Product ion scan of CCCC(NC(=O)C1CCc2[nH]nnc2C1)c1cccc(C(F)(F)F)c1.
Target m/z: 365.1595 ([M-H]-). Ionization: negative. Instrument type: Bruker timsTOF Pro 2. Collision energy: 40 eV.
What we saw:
strong (>30%): 365.161 [C18H20F3N4O-] 294.099 145.027 [C7H4F3-]
medium (5-30%): 322.106 [C15H13F3N4O-] 284.126 [C15H17F3NO-] 270.111 [C14H15F3NO-] 241.071 227.056 201.089 [C11H12F3-] 120.056 [C6H6N3-] 94.066 [C6H8N-]
weak (<5%): 242.079 [C12H11F3NO-] 124.077 [C7H10NO-] 92.051
